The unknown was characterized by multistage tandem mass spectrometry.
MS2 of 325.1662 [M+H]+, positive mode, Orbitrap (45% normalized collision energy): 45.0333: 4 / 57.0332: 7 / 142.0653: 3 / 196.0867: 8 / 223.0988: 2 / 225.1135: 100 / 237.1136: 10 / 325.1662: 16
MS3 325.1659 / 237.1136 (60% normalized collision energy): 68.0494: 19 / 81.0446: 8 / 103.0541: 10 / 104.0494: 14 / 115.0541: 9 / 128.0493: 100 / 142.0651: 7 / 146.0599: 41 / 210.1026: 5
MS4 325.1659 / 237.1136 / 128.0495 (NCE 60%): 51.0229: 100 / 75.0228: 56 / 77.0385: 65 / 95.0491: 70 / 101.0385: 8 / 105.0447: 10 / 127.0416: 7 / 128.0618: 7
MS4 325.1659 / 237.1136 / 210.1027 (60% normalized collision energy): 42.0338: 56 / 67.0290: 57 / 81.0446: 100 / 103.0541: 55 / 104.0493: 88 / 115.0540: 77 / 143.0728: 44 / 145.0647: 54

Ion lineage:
C18H21N4O2+, minus C4H8O2 gives C14H13N4+, minus CHN gives C13H12N3+
Formula: C18H20N4O2
Smiles: CN(CC1COCCO1)c1cc(-c2ccccc2)nc2ccnn12
